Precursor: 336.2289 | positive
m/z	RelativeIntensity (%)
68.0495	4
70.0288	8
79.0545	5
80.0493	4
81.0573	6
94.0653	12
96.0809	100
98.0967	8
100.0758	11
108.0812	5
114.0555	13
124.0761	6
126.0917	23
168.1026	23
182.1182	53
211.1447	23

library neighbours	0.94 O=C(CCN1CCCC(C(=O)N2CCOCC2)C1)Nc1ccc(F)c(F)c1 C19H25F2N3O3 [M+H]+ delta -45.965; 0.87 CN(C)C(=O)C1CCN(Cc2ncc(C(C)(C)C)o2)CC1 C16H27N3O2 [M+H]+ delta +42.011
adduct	[M+H]+
candidate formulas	C15H30FN3O4 (-1.2 ppm), C18H29N3O3 (+2.2 ppm), C12H30N7O2P (+5.3 ppm), C18H32ClF2N (+7.4 ppm), C23H29NO (-9.8 ppm); 16 CHNOPSFCl formulas within 10 ppm
formula	C18H29N3O3
diagnostic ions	100.0758 = methylene-morpholinium
groups	amide; tertiary amine; piperidine; morpholine
smiles	CC(C)(C)c1cnc(CN2CCC(C(=O)N3CCOCC3)CC2)o1
name	4-{1-[(5-tert-butyl-1,3-oxazol-2-yl)methyl]piperidine-4-carbonyl}morpholine
instrument	Bruker timsTOF Pro 2
collision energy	60 eV
ccs	188.7
